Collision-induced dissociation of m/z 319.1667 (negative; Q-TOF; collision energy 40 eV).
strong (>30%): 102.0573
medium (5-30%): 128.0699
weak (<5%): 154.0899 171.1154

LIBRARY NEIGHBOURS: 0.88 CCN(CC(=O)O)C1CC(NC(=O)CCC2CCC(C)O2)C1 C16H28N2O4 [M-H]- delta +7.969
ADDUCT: [M-H]-
NEUTRAL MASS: 320.1736
FORMULA: C17H24N2O4
FRAGMENTS: 171.1154 C8H15N2O2-, 154.0899 C8H12NO2-, 102.0573 C4H8NO2-
SMILES: CCN(CC(=O)O)C1CC(NC(=O)C(OC)c2ccccc2)C1
NAME: 2-{ethyl[3-(2-methoxy-2-phenylacetamido)cyclobutyl]amino}acetic acid
